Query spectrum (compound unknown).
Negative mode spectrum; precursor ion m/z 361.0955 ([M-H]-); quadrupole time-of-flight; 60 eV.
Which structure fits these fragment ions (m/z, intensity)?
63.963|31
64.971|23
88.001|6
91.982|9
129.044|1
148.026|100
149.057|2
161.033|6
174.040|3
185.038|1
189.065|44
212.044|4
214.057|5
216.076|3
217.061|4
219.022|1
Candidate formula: C14H17F3N4O2S
Predicted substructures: nitrile; sulfonamide; imidazole; trifluoromethyl
Deduced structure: N#CC1(CS(=O)(=O)NCC2CCc3nc(C(F)(F)F)cn3C2)CC1
